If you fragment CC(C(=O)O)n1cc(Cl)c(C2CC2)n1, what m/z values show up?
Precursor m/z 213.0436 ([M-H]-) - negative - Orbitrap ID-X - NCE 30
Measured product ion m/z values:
mass/charge: 66.0344,79.0548,102.0111,133.0766,141.0219,169.0522,213.0430
Rel. Int.: 0.089,0.047,0.337,0.069,1.000,0.296,0.419
